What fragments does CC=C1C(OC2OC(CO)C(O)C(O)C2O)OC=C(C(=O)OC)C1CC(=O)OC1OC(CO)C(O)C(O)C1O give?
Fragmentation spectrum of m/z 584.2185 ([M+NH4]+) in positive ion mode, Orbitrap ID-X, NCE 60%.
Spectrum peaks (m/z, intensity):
m/z 85.0281, 2% [C4H5O2+] / 95.0488, 23% [C6H7O+] / 123.0437, 8% [C7H7O2+] / 151.0387, 63% [C8H7O3+] / 165.0545, 100% [C9H9O3+] / 183.0652, 3% [C9H11O4+].
